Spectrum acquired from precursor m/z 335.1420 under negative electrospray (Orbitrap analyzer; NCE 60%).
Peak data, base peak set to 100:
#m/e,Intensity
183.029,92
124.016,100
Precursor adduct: [M+Cl]-
What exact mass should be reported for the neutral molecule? 300.1725
State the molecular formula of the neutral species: C19H24O3
Pathway/superclass/class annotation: Shikimates and Phenylpropanoids > Diarylheptanoids > Linear diarylheptanoids
Compound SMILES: Oc1ccc(CCCCC(O)CCc2ccc(O)cc2)cc1
Putative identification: (+)-Centrolobol
Which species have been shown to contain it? Parthenocissus tricuspidata, Acer maximowiczianum, Centrolobium tomentosum, Centrolobium sclerophyllum, among others
